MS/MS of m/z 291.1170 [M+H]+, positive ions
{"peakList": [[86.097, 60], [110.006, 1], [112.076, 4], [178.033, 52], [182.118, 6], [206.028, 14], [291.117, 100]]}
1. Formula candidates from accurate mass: C9H17F3N2O5 (+2.6 ppm), C15H18N2O2S (+2.8 ppm), C14H20ClFO3 (+4.2 ppm); 38 CHNOPSFCl formulas within 10 ppm
2. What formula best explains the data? C15H18N2O2S
3. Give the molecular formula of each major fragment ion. 206.028 C10H8NO2S+, 178.033 C9H8NOS+, 112.076 C6H10NO+, 86.097 C5H12N+
4. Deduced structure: CCN(C(=O)Cc1nc(-c2ccsc2)oc1C)C1CC1
5. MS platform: Bruker timsTOF Pro 2
6. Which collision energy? 20 eV
7. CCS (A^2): 168.6
